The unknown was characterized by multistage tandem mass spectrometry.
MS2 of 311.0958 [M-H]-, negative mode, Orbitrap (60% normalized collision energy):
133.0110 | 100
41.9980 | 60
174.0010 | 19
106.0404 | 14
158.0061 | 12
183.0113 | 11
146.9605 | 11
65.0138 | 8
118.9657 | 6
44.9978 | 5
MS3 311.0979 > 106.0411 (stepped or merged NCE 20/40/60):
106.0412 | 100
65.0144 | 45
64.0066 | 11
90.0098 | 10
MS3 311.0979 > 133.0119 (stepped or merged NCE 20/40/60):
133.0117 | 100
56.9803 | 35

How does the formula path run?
C16H15N4OS- -(C11H11NOS)-> C5H4N3-
C16H15N4OS- -(C8H10N4O)-> C8H5S-
Molecular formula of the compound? C16H16N4OS
Annotation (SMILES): CCn1ncc(C=NNC(=O)c2csc3ccccc23)c1C
